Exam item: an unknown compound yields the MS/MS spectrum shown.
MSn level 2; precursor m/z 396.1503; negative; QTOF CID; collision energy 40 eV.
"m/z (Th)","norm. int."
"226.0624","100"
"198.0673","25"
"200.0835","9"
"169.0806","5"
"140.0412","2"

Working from [M-H]-: M = 396.1503 + 1.0073 = 397.1576 Da.
Of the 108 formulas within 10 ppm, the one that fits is C20H23N5O2S (+0.8 ppm, RDBE 12).
Fragment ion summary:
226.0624 C12H8N3O2-, loss of C8H14N2S
200.0835 C11H10N3O-, loss of C9H12N2OS
198.0673 C11H8N3O-, loss of C9H14N2OS
169.0806 C8H13N2S-, loss of C12H9N3O2
Parts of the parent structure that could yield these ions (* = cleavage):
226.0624 *C(=O)Cc1c(C)nc(-c2cccnc2)[nH]c1=O
200.0835 *Cc1c(C)nc(-c2cccnc2)[nH]c1=O
198.0673 *Cc1c(C)nc(-c2cccnc2)[nH]c1=O
169.0806 *Nc1nc(CCC)c(CC)s1
In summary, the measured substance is CCCc1nc(NC(=O)Cc2c(C)nc(-c3cccnc3)[nH]c2=O)sc1CC, of composition C20H23N5O2S.
